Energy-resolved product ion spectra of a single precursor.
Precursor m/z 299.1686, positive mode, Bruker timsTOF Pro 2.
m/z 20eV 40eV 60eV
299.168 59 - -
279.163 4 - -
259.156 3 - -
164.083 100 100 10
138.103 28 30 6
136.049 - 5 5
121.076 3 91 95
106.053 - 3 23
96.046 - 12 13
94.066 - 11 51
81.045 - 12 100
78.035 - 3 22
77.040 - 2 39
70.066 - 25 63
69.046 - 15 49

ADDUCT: [M+H]+
FRAGMENTS: 164.083 C8H10N3O+; 121.076 C7H9N2+; 106.053 C6H6N2+; 96.046 C5H6NO+; 94.066 C6H8N+; 70.066 C4H8N+; 69.046 C3H5N2+
FORMULA: C14H20F2N4O
SMILES: O=C(NCC1CCCC1(F)F)N1CCC(n2cccn2)C1
NAME: N-[(2,2-difluorocyclopentyl)methyl]-3-(1H-pyrazol-1-yl)pyrrolidine-1-carboxamide
